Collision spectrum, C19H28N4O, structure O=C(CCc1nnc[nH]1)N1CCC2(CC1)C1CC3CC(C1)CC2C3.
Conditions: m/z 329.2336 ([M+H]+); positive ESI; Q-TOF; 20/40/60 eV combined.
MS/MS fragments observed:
High (over 30%)	206.191,329.236
Mid (5 to 30%)	96.057,124.051
Collision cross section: 186.1
